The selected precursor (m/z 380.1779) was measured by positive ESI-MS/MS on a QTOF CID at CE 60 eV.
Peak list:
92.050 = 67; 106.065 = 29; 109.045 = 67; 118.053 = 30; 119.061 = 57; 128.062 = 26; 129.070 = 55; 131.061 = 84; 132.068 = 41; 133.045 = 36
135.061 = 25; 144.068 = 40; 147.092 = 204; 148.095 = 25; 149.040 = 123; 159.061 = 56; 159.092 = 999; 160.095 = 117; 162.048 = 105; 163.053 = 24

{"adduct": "[M+H]+", "candidate_formulas": "C22H22FN3O2 (+2.7 ppm), C18H31Cl2NO3 (+6.7 ppm), C21H30ClNOS (-8.0 ppm); 77 CHNOPSFCl formulas within 10 ppm", "formula": "C22H22FN3O2", "fragments": "159.092 C10H11N2+; 149.040 C9H6FO+; 147.092 C9H11N2+; 131.061 C8H7N2+; 109.045 C7H6F+", "diagnostic_ions": "109.045 = fluorobenzyl", "groups": "amide; benzene ring; imidazole; aryl fluoride", "smiles": "Cn1c(CCNC(=O)C2CC23CCOc2ccc(F)cc23)nc2ccccc21"}
